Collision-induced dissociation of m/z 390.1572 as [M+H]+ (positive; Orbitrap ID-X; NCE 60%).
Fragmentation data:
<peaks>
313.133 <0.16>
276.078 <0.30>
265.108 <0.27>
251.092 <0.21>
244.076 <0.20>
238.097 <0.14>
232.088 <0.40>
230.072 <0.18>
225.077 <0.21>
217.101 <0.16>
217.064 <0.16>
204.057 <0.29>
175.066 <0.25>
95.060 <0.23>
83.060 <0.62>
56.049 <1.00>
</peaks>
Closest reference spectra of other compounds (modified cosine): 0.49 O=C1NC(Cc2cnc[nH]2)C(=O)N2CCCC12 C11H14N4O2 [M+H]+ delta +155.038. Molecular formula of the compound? C18H20FN5O4. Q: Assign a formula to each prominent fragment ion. 232.088 C12H11FN3O+; 83.060 C4H7N2+; 56.049 C3H6N+. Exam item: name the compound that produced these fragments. Gemifloxacin. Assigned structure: CON=C1CN(c2nc3c(cc2F)c(=O)c(C(=O)O)cn3C2CC2)CC1CN.
